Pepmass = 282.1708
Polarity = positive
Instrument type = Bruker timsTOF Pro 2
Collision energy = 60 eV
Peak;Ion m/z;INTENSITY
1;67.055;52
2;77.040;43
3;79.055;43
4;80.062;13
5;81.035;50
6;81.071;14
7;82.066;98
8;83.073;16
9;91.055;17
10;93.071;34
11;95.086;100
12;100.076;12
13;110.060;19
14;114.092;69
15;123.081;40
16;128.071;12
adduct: [M+H]+
neutral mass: 281.1627
precursor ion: C15H24NO4+
fragments: 114.092 C6H12NO+, 95.086 C7H11+, 82.066 C5H8N+, 81.035 C5H5O+, 67.055 C5H7+
formula: C15H23NO4
rdbe: 5
smiles: COCC1(C(=O)O)CCCN1C(=O)C=C1CCCCC1
